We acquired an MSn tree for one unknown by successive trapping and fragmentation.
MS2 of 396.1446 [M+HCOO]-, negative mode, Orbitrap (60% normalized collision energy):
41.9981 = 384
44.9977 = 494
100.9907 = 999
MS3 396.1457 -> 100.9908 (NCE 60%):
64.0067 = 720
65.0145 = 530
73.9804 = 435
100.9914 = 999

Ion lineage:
C17H23ClN5O4- -(C14H21N3O4)-> C3H2ClN2-
Anyone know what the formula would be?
C16H22ClN5O2
Annotation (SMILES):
Cn1nc(C)cc1CC(=O)NC1CC(Cn2cc(Cl)cn2)CC1O
